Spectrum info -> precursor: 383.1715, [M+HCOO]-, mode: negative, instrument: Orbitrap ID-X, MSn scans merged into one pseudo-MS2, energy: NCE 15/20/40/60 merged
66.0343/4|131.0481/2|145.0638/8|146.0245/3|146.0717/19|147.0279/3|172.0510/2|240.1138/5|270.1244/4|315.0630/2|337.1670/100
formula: C19H22N4O2
fragments: 337.1670 C19H21N4O2-, 240.1138 C14H14N3O-, 146.0717 C8H8N3-, 145.0638 C8H7N3-, 66.0343 C4H4N-
neutral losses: CH2O2 (formic acid from the adduct) to 337.1670
smiles: Cc1nc2ccc(NC(=O)CC3(n4cccc4)CCOCC3)cc2[nH]1
